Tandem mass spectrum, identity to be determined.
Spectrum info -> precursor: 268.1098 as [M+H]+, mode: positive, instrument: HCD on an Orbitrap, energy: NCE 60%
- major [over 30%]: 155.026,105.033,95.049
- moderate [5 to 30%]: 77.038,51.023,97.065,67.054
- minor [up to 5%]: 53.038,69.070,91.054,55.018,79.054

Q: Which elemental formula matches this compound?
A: C14H18ClNO2
Q: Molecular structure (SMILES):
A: COc1ccc(CNC(=O)C2CC2(C)C)cc1Cl
Q: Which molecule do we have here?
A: (1S)-N-[(3-chloro-4-methoxyphenyl)methyl]-2,2-dimethylcyclopropane-1-carboxamide
